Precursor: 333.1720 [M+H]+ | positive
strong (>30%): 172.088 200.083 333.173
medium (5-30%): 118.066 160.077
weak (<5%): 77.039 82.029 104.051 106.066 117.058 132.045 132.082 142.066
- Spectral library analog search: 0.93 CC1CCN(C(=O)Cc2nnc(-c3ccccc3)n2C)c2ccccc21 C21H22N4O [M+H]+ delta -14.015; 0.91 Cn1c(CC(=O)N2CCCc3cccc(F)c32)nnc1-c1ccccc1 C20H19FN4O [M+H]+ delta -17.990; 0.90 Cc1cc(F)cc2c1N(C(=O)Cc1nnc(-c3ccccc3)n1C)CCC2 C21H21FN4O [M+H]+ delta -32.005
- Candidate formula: C20H20N4O
- SMILES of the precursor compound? Cn1c(CC(=O)N2CCCc3ccccc32)nnc1-c1ccccc1
- Instrument: Bruker timsTOF Pro 2
- Collision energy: stepped 20/40/60 eV
- Collision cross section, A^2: 184.5
